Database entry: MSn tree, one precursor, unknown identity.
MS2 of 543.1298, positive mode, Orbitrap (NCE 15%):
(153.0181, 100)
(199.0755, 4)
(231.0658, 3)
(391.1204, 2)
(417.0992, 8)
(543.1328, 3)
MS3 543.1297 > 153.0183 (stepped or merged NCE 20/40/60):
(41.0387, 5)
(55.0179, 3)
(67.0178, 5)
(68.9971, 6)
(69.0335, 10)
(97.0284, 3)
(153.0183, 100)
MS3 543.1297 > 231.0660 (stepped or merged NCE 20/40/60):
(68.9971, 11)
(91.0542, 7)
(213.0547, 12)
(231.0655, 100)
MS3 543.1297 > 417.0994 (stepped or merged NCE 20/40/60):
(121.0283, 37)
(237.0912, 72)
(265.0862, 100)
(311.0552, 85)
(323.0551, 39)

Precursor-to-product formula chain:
C30H23O10+ -(C23H18O6)-> C7H5O4+
C30H23O10+ -(C17H12O6)-> C13H11O4+
C30H23O10+ -(C6H6O3)-> C24H17O7+
Precursor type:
[M+H]+
What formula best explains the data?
C30H22O10
What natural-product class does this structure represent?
Shikimates and Phenylpropanoids; Flavonoids
Structure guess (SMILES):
O=C1c2c(O)cc(O)cc2OC(c2ccc(O)cc2)C1C1C(=O)c2c(O)cc(O)cc2OC1c1ccc(O)cc1
Best-documented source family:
Thymelaeaceae
